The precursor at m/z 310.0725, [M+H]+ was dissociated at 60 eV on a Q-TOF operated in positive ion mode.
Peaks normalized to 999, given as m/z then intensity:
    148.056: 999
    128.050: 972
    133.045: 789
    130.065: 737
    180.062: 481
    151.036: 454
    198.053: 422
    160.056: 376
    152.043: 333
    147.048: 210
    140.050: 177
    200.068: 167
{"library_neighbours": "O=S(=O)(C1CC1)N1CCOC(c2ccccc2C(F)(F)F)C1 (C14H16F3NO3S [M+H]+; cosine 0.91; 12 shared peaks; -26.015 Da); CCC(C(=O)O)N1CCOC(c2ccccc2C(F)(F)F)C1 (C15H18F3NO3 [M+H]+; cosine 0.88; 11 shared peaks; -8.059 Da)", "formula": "C12H14F3NO3S", "fragments": "200.068 C10H9F3N+, 198.053 C10H7F3N+, 180.062 C10H8F2N+, 152.043 C9H6F2+, 151.036 C9H5F2+, 140.050 C10H6N+, 133.045 C9H6F+, 130.065 C9H8N+", "smiles": "CS(=O)(=O)N1CCOC(c2ccccc2C(F)(F)F)C1", "name": "4-methanesulfonyl-2-[2-(trifluoromethyl)phenyl]morpholine"}
